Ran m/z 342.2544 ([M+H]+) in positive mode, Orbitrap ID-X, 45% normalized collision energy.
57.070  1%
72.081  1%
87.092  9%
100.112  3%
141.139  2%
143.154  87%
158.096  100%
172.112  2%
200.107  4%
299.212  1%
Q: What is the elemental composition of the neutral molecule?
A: C21H31N3O
Q: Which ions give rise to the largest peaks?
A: 200.107 C13H14NO+, 158.096 C11H12N+, 143.154 C8H19N2+, 87.092 C4H11N2+
Q: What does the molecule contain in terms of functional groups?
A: amide, tertiary amine, benzene ring, indole, piperazine
Q: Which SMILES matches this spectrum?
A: CCn1ccc2ccc(CCC(=O)N3CCN(CC(C)C)CC3)cc21
Q: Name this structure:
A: 3-(1-ETHYL-1H-INDOL-6-YL)-1-[4-(2-METHYLPROPYL)PIPERAZIN-1-YL]PROPAN-1-ONE
